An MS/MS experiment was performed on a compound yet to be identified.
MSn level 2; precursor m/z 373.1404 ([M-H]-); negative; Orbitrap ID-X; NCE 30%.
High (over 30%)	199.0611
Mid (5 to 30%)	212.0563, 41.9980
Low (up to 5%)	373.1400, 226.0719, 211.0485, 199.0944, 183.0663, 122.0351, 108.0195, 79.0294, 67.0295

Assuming [M-H]-, subtracting the adduct gives 373.1404 + 1.0073 = 374.1477 Da for the neutral.
Candidates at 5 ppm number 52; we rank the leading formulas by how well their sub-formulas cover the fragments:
C20H18N6O2 -3.9 ppm, 99%
C14H22F4N2O5 +3.2 ppm, 96%
C16H23FN2O7 -3.3 ppm, 96%
Fragment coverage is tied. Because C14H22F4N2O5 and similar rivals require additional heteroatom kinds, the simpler C20H18N6O2 is chosen (-3.9 ppm; RDBE 15).
Key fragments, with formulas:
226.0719 C11H8N5O-, loss of C9H9NO
212.0563 C10H6N5O-, loss of C10H11NO
122.0351 C5H4N3O-, loss of C15H13N3O
41.9980 CNO-, loss of C19H17N5O; cyanate
Substructures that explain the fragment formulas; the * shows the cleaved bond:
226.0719 *Cn1cnc(-c2noc(-c3ccncc3)n2)c1
212.0563 *n1cnc(-c2noc(-c3ccncc3)n2)c1
122.0351 *NC(=O)Cn1cnc(*)c1
Classification: Anilides
Formula C20H18N6O2 - structure Cc1ccc(C)c(NC(=O)Cn2cnc(-c3noc(-c4ccncc4)n3)c2)c1.
Isomers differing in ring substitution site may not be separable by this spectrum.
